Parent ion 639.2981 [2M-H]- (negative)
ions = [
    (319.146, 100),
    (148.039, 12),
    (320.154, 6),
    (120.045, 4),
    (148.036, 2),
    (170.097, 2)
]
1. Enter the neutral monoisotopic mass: 320.1525
2. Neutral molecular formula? C20H20N2O2
3. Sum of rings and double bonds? 12
4. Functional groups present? phenol, urea, benzene ring
5. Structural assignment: CN(Cc1ccc2ccccc2c1)C(=O)NCc1cccc(O)c1
6. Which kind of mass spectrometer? Bruker timsTOF Pro 2
7. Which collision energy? stepped 20/40/60 eV
8. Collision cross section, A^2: 246.3
